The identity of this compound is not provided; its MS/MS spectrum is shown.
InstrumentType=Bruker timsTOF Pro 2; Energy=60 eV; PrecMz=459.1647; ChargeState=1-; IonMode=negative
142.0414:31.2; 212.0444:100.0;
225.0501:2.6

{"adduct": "[M+HCOO]-", "formula": "C22H21F3N4O", "rdbe": "13", "groups": "amide, benzene ring, piperidine, pyrimidine, trifluoromethyl", "smiles": "c1(C(F)(F)F)nc(N2CCC(C(=O)NCc3ccccc3)CC2)c2ccccc2n1"}
